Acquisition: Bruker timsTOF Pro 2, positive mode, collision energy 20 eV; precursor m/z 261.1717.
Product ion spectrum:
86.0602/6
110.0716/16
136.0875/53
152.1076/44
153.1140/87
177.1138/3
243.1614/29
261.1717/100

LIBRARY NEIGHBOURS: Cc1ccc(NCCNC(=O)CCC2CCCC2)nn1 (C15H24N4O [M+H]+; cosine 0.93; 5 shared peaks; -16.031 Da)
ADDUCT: [M+H]+
CANDIDATE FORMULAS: C14H20N4O (+2.7 ppm), C12H25N2O2P (-3.6 ppm), C9H20F4N4 (+7.7 ppm), C7H17FN10 (+8.7 ppm); 8 CHNOPSFCl formulas within 10 ppm
FORMULA: C14H20N4O
FRAGMENTS: 243.1614 C14H19N4+; 153.1140 C7H13N4+; 152.1076 C9H14NO+; 136.0875 C7H10N3+; 110.0716 C5H8N3+
GROUPS: amide
SMILES: Cc1ccc(NCCNC(=O)CC2C=CCC2)nn1
